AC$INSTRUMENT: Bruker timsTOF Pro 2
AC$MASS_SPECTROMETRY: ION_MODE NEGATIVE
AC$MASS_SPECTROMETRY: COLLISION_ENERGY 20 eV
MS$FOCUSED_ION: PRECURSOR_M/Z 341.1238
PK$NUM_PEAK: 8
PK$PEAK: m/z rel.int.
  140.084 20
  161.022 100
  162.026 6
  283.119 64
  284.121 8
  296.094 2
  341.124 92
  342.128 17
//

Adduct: [M-H]-
Neutral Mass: 342.1304
Formula: C15H17F3N4O2
Smiles: CC(C)c1nc(NC(=O)COc2ccc(C(F)(F)F)cc2)n(C)n1
Name: N-[1-methyl-3-(propan-2-yl)-1H-1,2,4-triazol-5-yl]-2-[4-(trifluoromethyl)phenoxy]acetamide
